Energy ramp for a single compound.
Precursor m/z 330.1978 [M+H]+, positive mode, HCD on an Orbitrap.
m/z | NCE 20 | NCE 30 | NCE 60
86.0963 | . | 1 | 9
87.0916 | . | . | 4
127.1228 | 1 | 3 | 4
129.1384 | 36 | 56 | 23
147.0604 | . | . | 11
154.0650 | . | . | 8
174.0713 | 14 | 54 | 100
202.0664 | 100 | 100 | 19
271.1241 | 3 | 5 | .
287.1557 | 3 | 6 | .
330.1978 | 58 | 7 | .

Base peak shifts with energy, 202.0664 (C12H9FNO+) first, then 174.0713 (C11H9FN+) at the top of the ramp.
FRAGMENTS: 202.0664 C12H9FNO+; 174.0713 C11H9FN+; 129.1384 C7H17N2+
FORMULA: C19H24FN3O
SMILES: CCCN1CCN(C(=O)Cc2cccn2-c2ccc(F)cc2)CC1
NAME: 2-[1-(4-FLUOROPHENYL)-1H-PYRROL-2-YL]-1-(4-PROPYLPIPERAZIN-1-YL)ETHAN-1-ONE
